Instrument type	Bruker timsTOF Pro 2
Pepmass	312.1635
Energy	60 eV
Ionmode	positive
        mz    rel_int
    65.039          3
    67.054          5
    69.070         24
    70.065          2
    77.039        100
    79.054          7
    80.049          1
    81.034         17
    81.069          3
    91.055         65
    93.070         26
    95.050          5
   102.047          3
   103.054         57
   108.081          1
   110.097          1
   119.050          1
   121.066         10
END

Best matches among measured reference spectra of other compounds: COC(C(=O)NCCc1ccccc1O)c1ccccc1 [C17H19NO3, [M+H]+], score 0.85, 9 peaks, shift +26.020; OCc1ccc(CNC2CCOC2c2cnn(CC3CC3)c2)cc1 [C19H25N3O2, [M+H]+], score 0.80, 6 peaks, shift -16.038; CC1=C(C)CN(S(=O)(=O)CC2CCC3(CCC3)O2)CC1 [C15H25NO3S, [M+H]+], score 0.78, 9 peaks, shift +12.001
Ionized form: [M+H]+
Formula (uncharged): C16H25NO3S
Compound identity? 2-(furan-2-yl)-1-[(1-methylcyclohexyl)methanesulfonyl]pyrrolidine
Please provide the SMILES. C1(c2ccco2)CCCN1S(=O)(=O)CC1(C)CCCCC1
